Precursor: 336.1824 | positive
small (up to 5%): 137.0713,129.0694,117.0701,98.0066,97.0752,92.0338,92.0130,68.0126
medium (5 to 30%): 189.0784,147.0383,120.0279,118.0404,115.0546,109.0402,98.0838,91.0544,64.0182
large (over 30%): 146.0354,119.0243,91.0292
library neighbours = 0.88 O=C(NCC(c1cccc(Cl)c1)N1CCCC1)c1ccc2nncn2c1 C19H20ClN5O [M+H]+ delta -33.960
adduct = [M+H]+
candidate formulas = C19H21N5O (+1.5 ppm), C15H26FNO6 (+2.1 ppm), C11H25F4N5S (-4.6 ppm), C14H27FN3O3P (-6.8 ppm); 28 CHNOPSFCl formulas within 10 ppm
formula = C19H21N5O
fragments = 189.0784 C9H9N4O+; 146.0354 C7H4N3O+; 118.0404 C6H4N3+; 117.0701 C9H9+; 115.0546 C9H7+; 98.0838 C5H10N2+; 91.0544 C7H7+
smiles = CN1CCN(C(=O)c2ccc3nncn3c2)C(Cc2ccccc2)C1
name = 2-benzyl-4-methyl-1-{[1,2,4]triazolo[4,3-a]pyridine-6-carbonyl}piperazine
instrument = Bruker timsTOF Pro 2
collision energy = 60 eV
ccs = 185.8
